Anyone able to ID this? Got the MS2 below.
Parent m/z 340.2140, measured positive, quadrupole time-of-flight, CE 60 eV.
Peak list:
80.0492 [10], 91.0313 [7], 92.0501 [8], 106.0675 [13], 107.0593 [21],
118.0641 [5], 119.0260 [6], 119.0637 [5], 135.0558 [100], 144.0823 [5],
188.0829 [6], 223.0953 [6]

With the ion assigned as [M+H]+, the free molecule has mass 340.2140 - 1.0073 = 339.2067.
Even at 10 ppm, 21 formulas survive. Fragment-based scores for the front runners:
C16H26FN5O2 -1.0 ppm, 80%
C19H25N5O +2.4 ppm, 81%
C17H30N3O2P -2.5 ppm, 80%
Highest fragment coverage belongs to C19H25N5O, which deviates by +2.4 ppm and has RDBE 10.
Fragment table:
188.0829 C10H10N3O+, loss of C9H16N2
135.0558 C7H7N2O+, loss of C12H19N3
119.0260 C6H3N2O+, loss of C13H23N3
106.0675 C7H8N+, loss of C12H18N4O
92.0501 C6H6N+, loss of C13H20N4O
91.0313 C5H3N2+, loss of C14H23N3O
80.0492 C5H6N+, loss of C14H20N4O
Pieces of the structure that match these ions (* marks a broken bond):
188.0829 *C(*)CN(C)C(=O)Nc1ccc(C)nc1
135.0558 *C(=O)Nc1ccc(C)nc1
119.0260 *C(=O)Nc1ccc(*)nc1
92.0501 *c1ccc(C)nc1
We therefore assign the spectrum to Cc1ccc(NC(=O)N(C)CC2CCN(C)C2c2cccnc2)cn1, a compound of formula C19H25N5O.
